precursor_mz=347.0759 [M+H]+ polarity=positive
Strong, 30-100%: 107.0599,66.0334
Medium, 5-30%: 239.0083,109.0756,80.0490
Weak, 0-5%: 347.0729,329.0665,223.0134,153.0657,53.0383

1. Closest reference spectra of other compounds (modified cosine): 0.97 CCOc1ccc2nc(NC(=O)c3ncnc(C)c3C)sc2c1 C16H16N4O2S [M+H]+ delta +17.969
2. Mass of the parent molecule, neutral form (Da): 346.0700
3. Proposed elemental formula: C16H12F2N4OS
4. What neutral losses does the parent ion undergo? H2O (water) to 329.0665
5. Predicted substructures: amide; benzene ring; thiazole; pyrimidine; aryl fluoride
6. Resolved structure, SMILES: Cc1ncnc(C(=O)Nc2nc(-c3ccc(F)cc3F)cs2)c1C
7. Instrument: Orbitrap ID-X
8. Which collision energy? NCE 45%
